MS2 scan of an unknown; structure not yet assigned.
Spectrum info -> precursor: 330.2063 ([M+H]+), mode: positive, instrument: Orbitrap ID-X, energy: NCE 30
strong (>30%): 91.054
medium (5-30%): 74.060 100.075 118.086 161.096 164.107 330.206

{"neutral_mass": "329.1991", "precursor_ion": "C20H28NO3+", "formula": "C20H27NO3", "groups": "alcohol; tertiary amine; benzene ring", "smiles": "c1ccc(CN(CCO)CC(O)COc2ccc(C)cc2C)cc1"}
